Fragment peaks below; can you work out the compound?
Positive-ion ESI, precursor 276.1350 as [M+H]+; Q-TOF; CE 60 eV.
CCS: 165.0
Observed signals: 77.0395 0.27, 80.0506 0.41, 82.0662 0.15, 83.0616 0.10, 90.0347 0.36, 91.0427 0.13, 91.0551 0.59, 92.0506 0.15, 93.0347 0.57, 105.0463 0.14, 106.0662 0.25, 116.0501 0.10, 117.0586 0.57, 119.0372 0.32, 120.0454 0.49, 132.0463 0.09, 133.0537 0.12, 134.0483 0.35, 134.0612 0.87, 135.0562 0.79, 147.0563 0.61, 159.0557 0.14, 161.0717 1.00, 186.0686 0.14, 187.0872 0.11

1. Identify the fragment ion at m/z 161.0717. C9H9N2O+
2. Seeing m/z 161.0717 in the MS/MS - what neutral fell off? C5H9NO2
3. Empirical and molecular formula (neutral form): C14H17N3O3
4. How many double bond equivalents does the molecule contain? 8
5. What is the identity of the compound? methyl 2-[4-(1,3-benzoxazol-2-yl)piperazin-1-yl]acetate
6. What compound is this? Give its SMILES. COC(=O)CN1CCN(c2nc3ccccc3o2)CC1
